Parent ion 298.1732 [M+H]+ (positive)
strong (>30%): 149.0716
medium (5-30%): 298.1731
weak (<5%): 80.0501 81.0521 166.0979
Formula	C15H21F2N3O
Fragments	166.0979 C8H12N3O+; 149.0716 C8H9N2O+
Groups	amide; pyrazole
Smiles	Cn1nc(C(=O)NC2CCC(C(F)F)CC2)cc1C1CC1
Instrument	Bruker timsTOF Pro 2
Collision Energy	stepped 20/40/60 eV
Ccs	174.7
